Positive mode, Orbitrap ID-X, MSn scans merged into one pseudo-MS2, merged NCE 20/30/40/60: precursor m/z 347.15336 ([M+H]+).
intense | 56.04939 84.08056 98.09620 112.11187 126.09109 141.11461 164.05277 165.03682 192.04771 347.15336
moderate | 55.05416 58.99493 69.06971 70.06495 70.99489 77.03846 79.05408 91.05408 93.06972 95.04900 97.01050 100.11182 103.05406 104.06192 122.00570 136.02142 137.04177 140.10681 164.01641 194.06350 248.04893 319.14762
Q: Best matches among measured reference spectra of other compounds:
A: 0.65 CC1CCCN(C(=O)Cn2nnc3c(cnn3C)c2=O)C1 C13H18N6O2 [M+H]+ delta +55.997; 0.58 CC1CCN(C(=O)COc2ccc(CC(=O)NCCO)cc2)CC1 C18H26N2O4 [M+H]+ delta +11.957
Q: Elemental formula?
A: C17H22N4O2S
Q: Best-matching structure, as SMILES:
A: c1(=O)c2c3c(sc2nnn1CC(=O)N1CCC(C)CC1)CCCC3
Q: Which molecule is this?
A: 3-[2-(4-methyl-1-piperidinyl)-2-oxoethyl]-5,6,7,8-tetrahydro[1]benzothieno[2,3-d][1,2,3]triazin-4(3H)-one
